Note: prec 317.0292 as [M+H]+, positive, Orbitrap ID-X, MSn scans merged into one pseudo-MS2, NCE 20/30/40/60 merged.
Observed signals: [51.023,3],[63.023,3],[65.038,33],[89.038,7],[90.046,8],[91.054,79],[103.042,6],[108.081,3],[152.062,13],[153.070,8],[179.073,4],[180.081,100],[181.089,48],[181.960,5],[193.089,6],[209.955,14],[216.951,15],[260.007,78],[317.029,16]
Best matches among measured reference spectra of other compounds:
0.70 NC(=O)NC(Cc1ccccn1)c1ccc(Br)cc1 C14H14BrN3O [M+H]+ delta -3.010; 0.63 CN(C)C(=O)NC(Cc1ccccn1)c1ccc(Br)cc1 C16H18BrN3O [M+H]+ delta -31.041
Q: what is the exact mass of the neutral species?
316.0211
Proposed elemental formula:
C15H13BrN2O
What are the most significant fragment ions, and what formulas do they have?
260.007 C13H11BrN+, 180.081 C13H10N+, 91.054 C7H7+
Functional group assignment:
lactam; secondary amine; benzene ring; aryl bromide
Tentative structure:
Brc1ccc2c(c1)C(c1ccccc1)NCC(=O)N2
